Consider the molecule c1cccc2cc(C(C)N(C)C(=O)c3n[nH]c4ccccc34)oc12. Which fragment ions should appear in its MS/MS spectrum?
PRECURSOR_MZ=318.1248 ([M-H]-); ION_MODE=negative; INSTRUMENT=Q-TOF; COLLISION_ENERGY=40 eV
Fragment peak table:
[93.034,3], [106.042,6], [116.027,5], [117.047,33], [118.030,4], [119.051,3]
[133.066,21], [144.046,5], [147.082,5], [155.061,7], [156.082,4], [161.061,2]
[172.077,12], [174.092,100], [197.059,7], [212.082,33]
Collision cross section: 183.1
